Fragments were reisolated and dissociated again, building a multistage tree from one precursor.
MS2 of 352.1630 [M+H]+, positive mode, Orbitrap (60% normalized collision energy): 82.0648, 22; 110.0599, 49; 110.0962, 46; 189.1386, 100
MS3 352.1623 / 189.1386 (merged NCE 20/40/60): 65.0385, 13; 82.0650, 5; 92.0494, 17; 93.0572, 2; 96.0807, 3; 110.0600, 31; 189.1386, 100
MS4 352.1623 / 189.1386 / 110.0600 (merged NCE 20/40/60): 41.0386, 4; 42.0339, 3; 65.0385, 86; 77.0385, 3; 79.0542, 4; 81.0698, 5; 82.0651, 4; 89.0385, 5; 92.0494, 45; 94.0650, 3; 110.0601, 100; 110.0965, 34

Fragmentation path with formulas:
C18H21F3N3O+, minus C6H4F3NO gives C12H17N2+
Formula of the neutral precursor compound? C18H20F3N3O
Propose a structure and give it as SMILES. FC(F)(F)c1cccc(OCC2CCN(Cc3ccccn3)CC2)n1
